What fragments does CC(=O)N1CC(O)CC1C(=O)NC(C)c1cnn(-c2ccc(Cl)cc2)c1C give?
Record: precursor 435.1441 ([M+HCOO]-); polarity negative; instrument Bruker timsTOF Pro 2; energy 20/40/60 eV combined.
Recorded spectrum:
s [> 30 %] | 129.0673 [C5H9N2O2-], 389.1384 [C19H22ClN4O3-]
m [5–30 %] | 171.0772 [C7H11N2O3-], 217.0533 [C12H10ClN2-], 347.1290 [C17H20ClN4O2-]
w [≤ 5 %] | 111.0568 [C5H7N2O-], 127.0513 [C5H7N2O2-]
CCS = 205.6
